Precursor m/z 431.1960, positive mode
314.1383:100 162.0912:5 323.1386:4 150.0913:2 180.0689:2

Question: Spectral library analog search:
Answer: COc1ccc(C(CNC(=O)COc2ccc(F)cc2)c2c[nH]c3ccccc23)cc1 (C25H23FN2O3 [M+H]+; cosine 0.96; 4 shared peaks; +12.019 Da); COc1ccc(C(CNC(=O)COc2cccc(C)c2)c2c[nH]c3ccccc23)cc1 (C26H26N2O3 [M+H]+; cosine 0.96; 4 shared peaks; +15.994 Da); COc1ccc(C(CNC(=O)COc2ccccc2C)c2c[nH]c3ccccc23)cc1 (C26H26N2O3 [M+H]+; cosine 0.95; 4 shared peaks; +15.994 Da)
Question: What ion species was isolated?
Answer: [M+H]+
Question: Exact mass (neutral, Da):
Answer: 430.1893
Question: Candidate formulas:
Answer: C23H30ClF3O2 (+0.2 ppm), C26H26N2O4 (-1.2 ppm), C17H33F2N2O4PS (+4.8 ppm); 74 CHNOPSFCl formulas within 5 ppm
Question: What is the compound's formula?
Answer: C26H26N2O4
Question: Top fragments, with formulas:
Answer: 323.1386 C19H19N2O3+; 314.1383 C18H20NO4+; 162.0912 C10H12NO+
Question: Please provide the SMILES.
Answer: COc1ccc(C(CNC(=O)COc2ccccc2OC)c2c[nH]c3ccccc23)cc1
Question: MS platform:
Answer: Orbitrap ID-X
Question: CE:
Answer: 15% (normalized)
